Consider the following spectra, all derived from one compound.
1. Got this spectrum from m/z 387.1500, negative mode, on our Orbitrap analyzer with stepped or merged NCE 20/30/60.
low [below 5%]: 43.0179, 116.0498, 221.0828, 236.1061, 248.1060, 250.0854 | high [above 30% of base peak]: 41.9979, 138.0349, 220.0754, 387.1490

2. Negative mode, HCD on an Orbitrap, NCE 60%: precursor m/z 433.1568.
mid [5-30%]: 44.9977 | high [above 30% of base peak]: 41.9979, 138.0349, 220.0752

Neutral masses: 388.1573 from 387.1500 as [M-H]-; 388.1586 from 433.1568 as [M+HCOO]-.
Formula	C24H21FN2O2
Fragments	from the [M+HCOO]- precursor, 138.0349 C10H4N-; 41.9979 CNO-
Smiles	COc1ccc(C(CNC(=O)c2ccc(F)cc2)c2c[nH]c3ccccc23)cc1
